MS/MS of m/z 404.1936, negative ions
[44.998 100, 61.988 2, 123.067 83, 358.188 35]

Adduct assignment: [M+HCOO]-. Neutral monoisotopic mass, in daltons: 359.1957. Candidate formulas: C16H27F2N5S (-0.4 ppm), C18H25N5O3 (-1.0 ppm), C11H30FN7OS2 (+4.6 ppm); 20 CHNOPSFCl formulas within 5 ppm. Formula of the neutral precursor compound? C18H25N5O3. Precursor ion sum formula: C19H26N5O5-. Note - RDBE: 9. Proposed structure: COc1ccc(CC(C)CNC(=O)N2CCn3cnnc3C2)cc1OC. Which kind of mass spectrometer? Orbitrap ID-X. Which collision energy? NCE 20.
